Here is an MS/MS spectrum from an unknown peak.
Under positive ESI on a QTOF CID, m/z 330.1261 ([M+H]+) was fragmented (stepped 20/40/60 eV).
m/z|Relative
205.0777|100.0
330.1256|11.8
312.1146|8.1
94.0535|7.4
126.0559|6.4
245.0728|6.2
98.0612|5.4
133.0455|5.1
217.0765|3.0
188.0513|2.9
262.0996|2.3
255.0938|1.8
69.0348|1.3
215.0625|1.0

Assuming [M+H]+, subtracting the adduct gives 330.1261 - 1.0073 = 329.1188 Da for the neutral.
Exam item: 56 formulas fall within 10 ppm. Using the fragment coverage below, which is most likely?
C10H16FN9OS +1.7 ppm, 100%
C8H18F2N7O3P +3.5 ppm, 100%
C17H16FN3O3 +3.8 ppm, 98%
C11H17FN7O2P +6.9 ppm, 100%
Fragments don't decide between C17H16FN3O3 and C10H16FN9OS here. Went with C17H16FN3O3 (+3.8 ppm, RDBE 11).
My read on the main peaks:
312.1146 C17H15FN3O2+, loss of water (H2O)
245.0728 C13H10FN2O2+, loss of C4H7NO
205.0777 C11H10FN2O+, loss of C6H7NO2
98.0612 C5H8NO+, loss of C12H9FN2O2
Interpreted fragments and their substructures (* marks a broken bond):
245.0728 *CC(=O)Nc1ccc(Oc2ccc(F)cc2)cn1
205.0777 *Nc1ccc(Oc2ccc(F)cc2)cn1
98.0612 *CNC(=O)C1CC1
Annotation: O=C(CNC(=O)C1CC1)Nc1ccc(Oc2ccc(F)cc2)cn1, C17H16FN3O3
Isomeric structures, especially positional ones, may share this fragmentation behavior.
